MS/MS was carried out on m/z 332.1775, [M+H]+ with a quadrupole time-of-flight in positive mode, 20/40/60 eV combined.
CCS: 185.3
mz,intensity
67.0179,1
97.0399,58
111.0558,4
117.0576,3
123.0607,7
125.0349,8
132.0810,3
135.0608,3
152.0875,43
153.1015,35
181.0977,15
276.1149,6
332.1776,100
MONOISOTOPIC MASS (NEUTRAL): 331.1696. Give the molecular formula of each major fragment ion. 276.1149 C14H15FN3O2+, 181.0977 C9H13N2O2+, 153.1015 C8H13N2O+, 152.0875 C9H11FN+, 125.0349 C5H5N2O2+, 123.0607 C8H8F+, 111.0558 C5H7N2O+, 97.0399 C4H5N2O+. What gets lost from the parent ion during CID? C4H8 (butene) to 276.1149. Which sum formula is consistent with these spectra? C18H22FN3O2. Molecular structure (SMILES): CC(C)Cn1[nH]c(CC(=O)N2CCc3ccc(F)cc3C2)cc1=O. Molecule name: 5-[2-(7-fluoro-1,2,3,4-tetrahydroisoquinolin-2-yl)-2-oxoethyl]-2-(2-methylpropyl)-2,3-dihydro-1H-pyrazol-3-one.
